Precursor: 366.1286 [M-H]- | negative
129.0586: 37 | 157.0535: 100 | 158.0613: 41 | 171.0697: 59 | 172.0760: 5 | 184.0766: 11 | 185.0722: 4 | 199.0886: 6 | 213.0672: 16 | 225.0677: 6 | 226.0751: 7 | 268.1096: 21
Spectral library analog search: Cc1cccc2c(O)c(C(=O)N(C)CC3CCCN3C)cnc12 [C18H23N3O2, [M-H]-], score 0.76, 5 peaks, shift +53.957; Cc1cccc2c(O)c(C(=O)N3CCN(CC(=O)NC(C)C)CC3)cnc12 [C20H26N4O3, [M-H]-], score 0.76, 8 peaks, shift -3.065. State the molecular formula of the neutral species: C20H21N3O2S. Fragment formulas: 268.1096 C15H14N3O2-; 171.0697 C11H9NO-; 158.0613 C10H8NO-; 157.0535 C10H7NO-; 129.0586 C9H7N-. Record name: 8-methyl-3-{4-[(thiophen-2-yl)methyl]piperazine-1-carbonyl}quinolin-4-ol. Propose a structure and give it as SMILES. Cc1cccc2c(O)c(C(=O)N3CCN(Cc4cccs4)CC3)cnc12. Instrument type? Bruker timsTOF Pro 2. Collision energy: 60 eV. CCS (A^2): 195.6.
